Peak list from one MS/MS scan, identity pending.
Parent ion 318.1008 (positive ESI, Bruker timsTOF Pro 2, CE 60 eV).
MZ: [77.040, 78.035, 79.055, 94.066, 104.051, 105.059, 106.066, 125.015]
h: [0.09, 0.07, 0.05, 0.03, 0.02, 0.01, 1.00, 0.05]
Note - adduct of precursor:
[M+H]+
Proposed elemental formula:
C16H16ClN3O2
Structural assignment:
O=C(NCCc1ccncc1)NC1COc2cccc(Cl)c21
